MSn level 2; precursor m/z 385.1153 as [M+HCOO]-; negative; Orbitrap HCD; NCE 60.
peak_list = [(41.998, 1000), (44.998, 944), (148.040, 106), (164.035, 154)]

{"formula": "C17H16N4O4", "precursor_ion": "C18H17N4O6-", "groups": "amide; benzene ring", "smiles": "CCn1cccc1-c1noc(CNC(=O)c2ccc3c(c2)OCO3)n1"}
